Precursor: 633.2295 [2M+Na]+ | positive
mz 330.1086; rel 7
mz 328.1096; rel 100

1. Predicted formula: C15H19N3O2S
2. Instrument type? Bruker timsTOF Pro 2
3. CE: stepped 20/40/60 eV
4. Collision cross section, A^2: 237.3
